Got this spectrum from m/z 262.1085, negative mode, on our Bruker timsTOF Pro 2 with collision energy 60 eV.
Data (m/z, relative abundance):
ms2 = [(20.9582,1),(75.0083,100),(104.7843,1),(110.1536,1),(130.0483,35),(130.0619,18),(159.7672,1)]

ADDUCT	[M-H]-
FORMULA	C14H17NO4
PRECURSOR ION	C14H16NO4-
FRAGMENTS	75.0083 C2H3O3-
SMILES	c1ccccc1C(C)C(=O)NC1CCOC1C(=O)O
